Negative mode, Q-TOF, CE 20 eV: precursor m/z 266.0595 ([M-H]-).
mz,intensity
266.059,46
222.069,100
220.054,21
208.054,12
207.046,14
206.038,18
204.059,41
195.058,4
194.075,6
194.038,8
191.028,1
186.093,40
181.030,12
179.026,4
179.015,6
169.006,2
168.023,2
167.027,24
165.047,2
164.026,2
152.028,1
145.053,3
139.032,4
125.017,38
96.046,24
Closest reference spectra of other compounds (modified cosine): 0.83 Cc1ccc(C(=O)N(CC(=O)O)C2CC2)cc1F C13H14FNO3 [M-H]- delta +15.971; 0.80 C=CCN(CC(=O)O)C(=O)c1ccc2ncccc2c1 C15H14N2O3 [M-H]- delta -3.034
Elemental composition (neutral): C13H14ClNO3
Interpreted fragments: 222.069 C12H13ClNO-, 204.059 C12H11ClN-, 186.093 C12H12NO-, 125.017 C7H6Cl-, 96.046 C5H6NO-
Assigned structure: C=CCN(CC(=O)O)C(=O)c1ccc(Cl)c(C)c1
